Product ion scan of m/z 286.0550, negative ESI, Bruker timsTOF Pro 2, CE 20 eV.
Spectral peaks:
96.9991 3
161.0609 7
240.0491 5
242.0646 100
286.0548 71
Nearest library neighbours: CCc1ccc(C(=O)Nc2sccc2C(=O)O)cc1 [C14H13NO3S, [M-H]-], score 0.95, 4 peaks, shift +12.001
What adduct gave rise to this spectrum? [M-H]-
Neutral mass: 287.0616
Formulas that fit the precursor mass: C15H13NO3S (+2.3 ppm), C11H12F2N3O2P (-4.3 ppm), C8H16ClFN3O3P (+7.3 ppm), C14H16Cl2FN (-7.3 ppm), C9H13ClF3N3O2 (-8.9 ppm); 35 CHNOPSFCl formulas within 10 ppm
Molecular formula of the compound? C15H13NO3S
Write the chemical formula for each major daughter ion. 242.0646 C14H12NOS-, 240.0491 C14H10NOS-
Identity: 2-(2,3-dihydro-1H-indene-5-amido)thiophene-3-carboxylic acid
Compound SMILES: O=C(Nc1sccc1C(=O)O)c1ccc2c(c1)CCC2
